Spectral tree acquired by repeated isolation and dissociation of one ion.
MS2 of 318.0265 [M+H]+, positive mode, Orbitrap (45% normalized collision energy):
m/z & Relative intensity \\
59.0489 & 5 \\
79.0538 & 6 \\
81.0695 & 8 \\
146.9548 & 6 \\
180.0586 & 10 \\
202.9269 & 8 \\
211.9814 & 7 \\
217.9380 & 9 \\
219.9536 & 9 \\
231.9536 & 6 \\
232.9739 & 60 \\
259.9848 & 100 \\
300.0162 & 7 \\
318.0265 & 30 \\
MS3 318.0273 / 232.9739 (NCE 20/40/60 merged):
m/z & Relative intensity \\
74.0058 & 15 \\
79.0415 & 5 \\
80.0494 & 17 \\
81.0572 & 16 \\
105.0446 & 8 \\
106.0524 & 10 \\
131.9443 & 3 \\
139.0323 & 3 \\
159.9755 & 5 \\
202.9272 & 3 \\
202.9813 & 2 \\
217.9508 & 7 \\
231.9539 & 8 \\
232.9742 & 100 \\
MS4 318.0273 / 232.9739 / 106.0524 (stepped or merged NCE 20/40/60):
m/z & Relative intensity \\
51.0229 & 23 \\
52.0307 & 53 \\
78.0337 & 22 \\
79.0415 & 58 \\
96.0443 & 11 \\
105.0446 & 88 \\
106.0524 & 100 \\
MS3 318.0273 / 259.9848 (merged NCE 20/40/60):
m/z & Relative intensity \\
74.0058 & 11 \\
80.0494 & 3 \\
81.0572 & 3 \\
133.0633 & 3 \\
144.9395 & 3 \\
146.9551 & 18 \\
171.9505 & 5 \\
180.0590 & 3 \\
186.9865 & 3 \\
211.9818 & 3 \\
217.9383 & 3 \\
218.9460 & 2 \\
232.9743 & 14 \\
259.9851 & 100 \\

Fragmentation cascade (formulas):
C11H17BrN3OS+, minus C3H6O gives C8H11BrN3S+
Molecular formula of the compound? C11H16BrN3OS
Annotation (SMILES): CSc1ncc(Br)c(N2CC(C)OC(C)C2)n1
